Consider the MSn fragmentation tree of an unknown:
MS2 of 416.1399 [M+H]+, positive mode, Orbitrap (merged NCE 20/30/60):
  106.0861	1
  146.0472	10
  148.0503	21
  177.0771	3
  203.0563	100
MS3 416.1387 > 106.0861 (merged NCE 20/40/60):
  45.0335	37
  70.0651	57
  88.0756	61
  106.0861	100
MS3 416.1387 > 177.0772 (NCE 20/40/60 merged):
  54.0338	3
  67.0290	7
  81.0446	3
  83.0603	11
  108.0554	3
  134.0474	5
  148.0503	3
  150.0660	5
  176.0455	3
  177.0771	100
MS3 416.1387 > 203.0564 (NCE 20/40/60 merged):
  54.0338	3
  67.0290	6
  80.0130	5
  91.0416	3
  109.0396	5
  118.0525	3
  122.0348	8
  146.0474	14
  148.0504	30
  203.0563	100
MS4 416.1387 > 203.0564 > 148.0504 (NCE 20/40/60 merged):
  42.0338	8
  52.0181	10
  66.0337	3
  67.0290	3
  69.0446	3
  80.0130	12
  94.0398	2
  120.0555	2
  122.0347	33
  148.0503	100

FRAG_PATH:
C19H22N5O4S+ -(C11H13NO3S)-> C8H9N4O+
C19H22N5O4S+ -(C10H15NO2S)-> C9H7N4O2+ -(C2HNO)-> C7H6N3O+
- Which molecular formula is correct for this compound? C19H21N5O4S
- Structure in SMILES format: CCC(CS(=O)(=O)c1ccccc1)NC(=O)c1cnn(-c2ccc(=O)[nH]n2)c1C
